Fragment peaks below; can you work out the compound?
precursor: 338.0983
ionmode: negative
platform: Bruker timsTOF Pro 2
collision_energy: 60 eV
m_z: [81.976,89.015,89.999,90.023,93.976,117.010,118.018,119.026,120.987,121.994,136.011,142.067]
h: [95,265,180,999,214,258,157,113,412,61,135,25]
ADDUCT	[M-H]-
FORMULA	C18H17N3O2S
GROUPS	amide, nitrile, thioether, benzene ring, pyridine
SMILES	CSc1[nH]c(=O)c(C(=O)N2CCCc3cc(C)ccc32)cc1C#N
